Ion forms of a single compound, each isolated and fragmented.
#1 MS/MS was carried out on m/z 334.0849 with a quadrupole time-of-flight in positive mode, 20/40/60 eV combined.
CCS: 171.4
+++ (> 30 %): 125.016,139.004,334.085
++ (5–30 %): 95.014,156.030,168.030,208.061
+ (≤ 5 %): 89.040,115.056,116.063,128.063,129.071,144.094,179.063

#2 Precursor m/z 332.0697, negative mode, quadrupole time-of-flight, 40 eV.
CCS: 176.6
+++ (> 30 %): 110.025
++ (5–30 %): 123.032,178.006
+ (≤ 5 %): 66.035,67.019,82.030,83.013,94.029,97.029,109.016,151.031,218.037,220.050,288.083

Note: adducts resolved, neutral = 333.0776 from 334.0849 as [M+H]+, 333.0770 from 332.0697 as [M-H]-.
What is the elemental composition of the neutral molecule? C17H16ClNO4
Which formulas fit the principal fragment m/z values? from the [M-H]- precursor, 218.037 C12H9ClNO-; 178.006 C9H5ClNO-; 123.032 C6H5NO2-; 110.025 C5H4NO2-; 67.019 C4H3O-
SMILES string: O=C(O)c1ccc(C(=O)N2CCCC2Cc2ccccc2Cl)o1
